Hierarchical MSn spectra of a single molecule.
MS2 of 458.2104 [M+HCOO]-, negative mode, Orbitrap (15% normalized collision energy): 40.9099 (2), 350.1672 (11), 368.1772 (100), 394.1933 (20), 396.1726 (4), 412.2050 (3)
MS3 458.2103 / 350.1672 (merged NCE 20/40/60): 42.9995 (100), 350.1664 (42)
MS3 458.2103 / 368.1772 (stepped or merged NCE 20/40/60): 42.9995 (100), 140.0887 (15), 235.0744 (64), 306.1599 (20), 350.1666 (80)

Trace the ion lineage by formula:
C22H29BN3O7-, minus C3H8O4 gives C19H21BN3O3-
C22H29BN3O7-, minus C3H6O3 gives C19H23BN3O4-
formula	C21H28BN3O5
smiles	CC(C)CC(NC(=O)C(NC(=O)c1cccc(-c2ccccc2)n1)C(C)O)B(O)O
name	Delanzomib
